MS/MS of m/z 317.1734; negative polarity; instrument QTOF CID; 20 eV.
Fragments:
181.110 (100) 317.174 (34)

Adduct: [M-H]-
Formula: C15H22N6O2
Smiles: Cc1cc(C)n(CC(=O)N(C)CC2OCCC2c2ncn[nH]2)n1
